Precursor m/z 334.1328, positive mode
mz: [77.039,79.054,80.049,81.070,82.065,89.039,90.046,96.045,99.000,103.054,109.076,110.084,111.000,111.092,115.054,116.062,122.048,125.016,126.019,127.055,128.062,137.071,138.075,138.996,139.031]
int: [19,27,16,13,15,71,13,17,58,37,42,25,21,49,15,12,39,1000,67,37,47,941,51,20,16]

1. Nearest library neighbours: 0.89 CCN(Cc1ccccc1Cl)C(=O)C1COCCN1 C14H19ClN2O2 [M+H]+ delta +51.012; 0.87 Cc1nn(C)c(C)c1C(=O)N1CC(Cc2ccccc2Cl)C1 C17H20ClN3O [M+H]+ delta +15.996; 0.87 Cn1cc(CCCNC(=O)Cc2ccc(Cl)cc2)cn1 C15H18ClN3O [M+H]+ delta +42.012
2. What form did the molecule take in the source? [M+H]+
3. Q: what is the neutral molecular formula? C17H20ClN3O2
4. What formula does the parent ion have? C17H21ClN3O2+
5. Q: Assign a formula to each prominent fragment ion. 137.071 C7H9N2O+; 128.062 C10H8+; 125.016 C7H6Cl+; 111.092 C6H11N2+; 89.039 C7H5+
6. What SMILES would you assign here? Cc1nn(C)c(C)c1C(=O)N1CCC(O)C1c1ccc(Cl)cc1
7. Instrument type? Bruker timsTOF Pro 2
8. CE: 60 eV
